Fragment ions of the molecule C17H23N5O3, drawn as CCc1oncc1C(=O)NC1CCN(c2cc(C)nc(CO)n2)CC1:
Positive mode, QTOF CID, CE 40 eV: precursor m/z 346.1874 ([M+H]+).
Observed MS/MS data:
82.065=4% 150.103=7% 152.082=7% 188.118=3% 206.129=17% 223.156=100%
Ion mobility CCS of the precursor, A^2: 183.5
